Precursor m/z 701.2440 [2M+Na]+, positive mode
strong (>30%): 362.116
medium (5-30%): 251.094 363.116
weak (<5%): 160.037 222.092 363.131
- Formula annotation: C20H18FNO3
- Major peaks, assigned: 362.116 C20H18FNNaO3+; 160.037 C7H7NNaO2+
- Structure, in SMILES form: O=C(COc1ccc(F)cc1)N(Cc1ccccc1)Cc1ccco1
- Any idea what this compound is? N-benzyl-2-(4-fluorophenoxy)-N-[(furan-2-yl)methyl]acetamide
- Instrument: Bruker timsTOF Pro 2
- Collision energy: 60 eV
- CCS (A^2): 263.0
